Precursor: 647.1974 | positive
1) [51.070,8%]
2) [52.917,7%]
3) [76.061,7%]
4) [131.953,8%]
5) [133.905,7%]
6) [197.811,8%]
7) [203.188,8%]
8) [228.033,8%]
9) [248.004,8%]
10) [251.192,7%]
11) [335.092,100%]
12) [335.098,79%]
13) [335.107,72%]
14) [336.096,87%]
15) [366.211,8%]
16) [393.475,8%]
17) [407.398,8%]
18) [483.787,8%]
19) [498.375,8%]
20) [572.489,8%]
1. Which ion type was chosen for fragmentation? [2M+Na]+
2. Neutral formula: C16H16N4OS
3. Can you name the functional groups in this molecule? thioether, benzene ring, pyrazole, pyrimidine
4. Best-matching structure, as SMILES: c1ccc(-n2ncc3c(SCC4CCCO4)ncnc32)cc1
5. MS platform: Bruker timsTOF Pro 2
6. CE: 20/40/60 eV combined
7. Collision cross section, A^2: 234.5
